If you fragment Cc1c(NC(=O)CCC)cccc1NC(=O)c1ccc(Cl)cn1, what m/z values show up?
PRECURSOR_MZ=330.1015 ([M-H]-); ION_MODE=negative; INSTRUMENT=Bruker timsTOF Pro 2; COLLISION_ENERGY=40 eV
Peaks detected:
[147.0562:100] | [217.0985:55] | [242.0493:27] | [312.0915:11] | [232.0653:4] | [174.0914:3] | [241.0415:3] | [199.0871:3]
Collision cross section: 185.0
